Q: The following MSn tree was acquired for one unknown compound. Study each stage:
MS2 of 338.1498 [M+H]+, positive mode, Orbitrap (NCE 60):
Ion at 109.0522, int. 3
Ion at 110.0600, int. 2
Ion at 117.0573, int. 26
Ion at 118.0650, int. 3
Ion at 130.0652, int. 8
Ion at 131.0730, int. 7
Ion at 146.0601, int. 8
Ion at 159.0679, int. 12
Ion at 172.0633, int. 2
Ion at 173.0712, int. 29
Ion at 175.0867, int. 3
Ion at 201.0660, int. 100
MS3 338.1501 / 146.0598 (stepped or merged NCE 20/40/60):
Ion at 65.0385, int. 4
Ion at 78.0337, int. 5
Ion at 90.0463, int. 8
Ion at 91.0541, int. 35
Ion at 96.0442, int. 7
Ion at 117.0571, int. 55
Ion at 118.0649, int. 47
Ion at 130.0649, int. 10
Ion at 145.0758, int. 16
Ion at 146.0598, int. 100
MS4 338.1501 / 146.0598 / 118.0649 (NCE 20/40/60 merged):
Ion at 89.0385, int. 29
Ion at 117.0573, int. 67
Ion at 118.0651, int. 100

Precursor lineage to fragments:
C19H20N3O3+, minus C10H12N2O2 gives C9H8NO+, minus CO gives C8H8N+
Molecular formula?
C19H19N3O3
Can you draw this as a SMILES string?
CCOc1ccc(NC(=O)NCc2ccnc(-c3ccco3)c2)cc1
